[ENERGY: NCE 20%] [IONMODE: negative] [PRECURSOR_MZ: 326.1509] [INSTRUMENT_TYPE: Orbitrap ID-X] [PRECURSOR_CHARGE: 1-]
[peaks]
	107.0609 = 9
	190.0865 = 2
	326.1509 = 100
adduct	[M-H]-
formula	C18H21N3O3
precursor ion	C18H20N3O3-
fragments	107.0609 C6H7N2-
smiles	C1CCc2c(C(=O)NC3CCc4cc(OC)c(OC)cc43)n[nH]c21
name	N-(5,6-dimethoxy-2,3-dihydro-1H-inden-1-yl)-1,4,5,6-tetrahydrocyclopenta[c]pyrazole-3-carboxamide
